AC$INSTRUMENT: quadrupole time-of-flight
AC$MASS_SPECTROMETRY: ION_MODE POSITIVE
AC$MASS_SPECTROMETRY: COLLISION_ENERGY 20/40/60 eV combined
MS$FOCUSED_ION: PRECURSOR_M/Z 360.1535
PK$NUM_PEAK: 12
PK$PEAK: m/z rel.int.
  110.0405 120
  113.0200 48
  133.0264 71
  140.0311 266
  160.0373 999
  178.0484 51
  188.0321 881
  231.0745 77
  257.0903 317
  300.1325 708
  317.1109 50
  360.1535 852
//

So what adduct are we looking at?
[M+H]+
Possible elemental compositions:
C16H20F3N3O3 (+1.5 ppm), C13H30ClN3O2S2 (-1.6 ppm), C14H19F6N3O (+8.3 ppm), C15H28ClF2NO2S (-9.8 ppm); 72 CHNOPSFCl formulas within 10 ppm
Composition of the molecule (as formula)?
C16H20F3N3O3
Assign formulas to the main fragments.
300.1325 C14H17F3N3O+; 188.0321 C8H5F3NO+; 160.0373 C7H5F3N+
What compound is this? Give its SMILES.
Cc1nc(C(F)(F)F)ccc1C(=O)N1CCN(C(C)CC(=O)O)CC1
